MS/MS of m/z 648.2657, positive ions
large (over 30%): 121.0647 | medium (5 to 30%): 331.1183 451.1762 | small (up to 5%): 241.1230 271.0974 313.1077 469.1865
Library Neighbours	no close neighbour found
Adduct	[M+NH4]+
Candidate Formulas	C32H38O13 (+1.0 ppm), C33H39FO9S (+3.2 ppm), C23H43ClF3N2O10P (+3.6 ppm); 427 CHNOPSFCl formulas within 5 ppm
Formula	C32H38O13
Fragments	451.1762 C26H27O7+, 331.1183 C18H19O6+, 121.0647 C8H9O+
Class	Terpene glycosides
Np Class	Terpenoids > Monoterpenoids > Secoiridoid monoterpenoids
Smiles	CC=C1C(OC2OC(CO)C(O)C(O)C2O)OC=C(C(=O)OCCc2ccc(O)cc2)C1CC(=O)OCCc1ccc(O)cc1
Main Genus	Fraxinus
Instrument	Orbitrap ID-X
Collision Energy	NCE 15%
